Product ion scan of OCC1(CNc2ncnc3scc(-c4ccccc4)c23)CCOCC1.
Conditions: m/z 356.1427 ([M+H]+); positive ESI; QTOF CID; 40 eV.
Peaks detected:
<peaks>
81.070 [7] [C6H9+]
111.081 [4] [C7H11O+]
129.092 [4] [C7H13O2+]
211.033 [5] [C12H7N2S+]
228.060 [100] [C12H10N3S+]
229.056 [22]
240.060 [26] [C13H10N3S+]
338.132 [10] [C19H20N3OS+]
356.143 [76] [C19H22N3O2S+]
</peaks>
CCS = 182.5
